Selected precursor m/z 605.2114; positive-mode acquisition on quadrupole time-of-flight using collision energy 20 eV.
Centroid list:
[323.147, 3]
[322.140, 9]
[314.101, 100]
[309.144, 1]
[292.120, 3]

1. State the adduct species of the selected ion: [2M+Na]+
2. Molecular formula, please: C15H17NO5
